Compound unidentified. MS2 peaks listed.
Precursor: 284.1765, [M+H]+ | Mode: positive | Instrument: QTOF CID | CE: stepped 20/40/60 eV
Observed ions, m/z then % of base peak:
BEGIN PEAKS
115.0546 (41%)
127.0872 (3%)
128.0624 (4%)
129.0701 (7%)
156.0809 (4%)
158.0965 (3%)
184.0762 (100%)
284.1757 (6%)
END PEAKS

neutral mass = 283.1685
precursor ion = C17H22N3O+
fragments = 184.0762 C12H10NO+, 156.0809 C11H10N+, 127.0872 C6H11N2O+
formula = C17H21N3O
rdbe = 9
groups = amide; primary amine; benzene ring; piperidine
name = 1-(1-methyl-5-phenyl-1H-pyrrole-2-carbonyl)piperidin-3-amine
smiles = NC1CCCN(C(=O)c2ccc(-c3ccccc3)n2C)C1
